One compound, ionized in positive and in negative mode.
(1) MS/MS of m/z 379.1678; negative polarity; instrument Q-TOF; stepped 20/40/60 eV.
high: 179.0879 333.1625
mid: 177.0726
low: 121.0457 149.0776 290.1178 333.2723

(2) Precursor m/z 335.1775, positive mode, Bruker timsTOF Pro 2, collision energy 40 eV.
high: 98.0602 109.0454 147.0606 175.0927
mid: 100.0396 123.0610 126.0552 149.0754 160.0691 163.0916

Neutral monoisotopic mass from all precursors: 334.1696 from 379.1678 as [M+HCOO]-, 334.1702 from 335.1775 as [M+H]+.
Formula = C18H23FN2O3
Fragments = from the [M+H]+ precursor, 175.0927 C12H12F+, 149.0754 C10H10F+, 147.0606 C10H8F+, 109.0454 C7H6F+, 98.0602 C5H8NO+
Smiles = CN1CC(C(=O)NCC2(c3cccc(F)c3)CCOCC2)CC1=O
Name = N-{[4-(3-fluorophenyl)oxan-4-yl]methyl}-1-methyl-5-oxopyrrolidine-3-carboxamide
